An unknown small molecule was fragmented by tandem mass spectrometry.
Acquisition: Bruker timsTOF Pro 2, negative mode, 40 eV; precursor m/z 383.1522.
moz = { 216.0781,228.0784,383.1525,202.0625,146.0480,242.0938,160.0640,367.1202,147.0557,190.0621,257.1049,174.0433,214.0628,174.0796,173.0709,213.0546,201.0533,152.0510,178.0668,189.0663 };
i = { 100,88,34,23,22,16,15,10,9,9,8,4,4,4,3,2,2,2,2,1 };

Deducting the [M-H]- adduct from the precursor gives 383.1522 + 1.0073 = 384.1595 Da.
Mass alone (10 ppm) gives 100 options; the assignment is C20H21FN4O3, error -0.8 ppm, RDBE 12.
Key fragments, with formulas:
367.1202 C19H16FN4O3-, loss of CH4
242.0938 C13H12N3O2-, loss of C7H8FNO
228.0784 C12H10N3O2-, loss of C8H10FNO
216.0781 C11H10N3O2-, loss of C9H10FNO
202.0625 C10H8N3O2-, loss of C10H12FNO
190.0621 C9H8N3O2-, loss of C11H12FNO
160.0640 C9H8N2O-, loss of C11H12FN2O2
147.0557 C8H7N2O-, loss of C12H13FN2O2
146.0480 C8H6N2O-, loss of C12H14FN2O2
Conclusion: 6-[4-(4-fluoro-2-methoxyphenyl)piperazine-1-carbonyl]-1-methyl-2,3-dihydro-1H-1,3-benzodiazol-2-one, C20H21FN4O3, COc1cc(F)ccc1N1CCN(C(=O)c2ccc3[nH]c(=O)n(C)c3c2)CC1.
